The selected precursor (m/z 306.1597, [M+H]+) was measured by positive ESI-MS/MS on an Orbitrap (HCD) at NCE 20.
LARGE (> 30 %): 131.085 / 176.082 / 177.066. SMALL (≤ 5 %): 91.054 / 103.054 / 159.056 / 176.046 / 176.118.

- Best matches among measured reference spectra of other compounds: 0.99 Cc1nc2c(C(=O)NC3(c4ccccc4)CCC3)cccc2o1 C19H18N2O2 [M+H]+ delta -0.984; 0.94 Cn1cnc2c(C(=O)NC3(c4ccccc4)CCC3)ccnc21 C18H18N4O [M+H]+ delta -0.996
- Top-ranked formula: C19H19N3O
- Which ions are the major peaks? 176.082 C9H10N3O+, 131.085 C10H11+
- What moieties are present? amide; benzene ring; imidazole
- Candidate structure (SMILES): Cc1nc2c(C(=O)NC3(c4ccccc4)CCC3)cccc2[nH]1
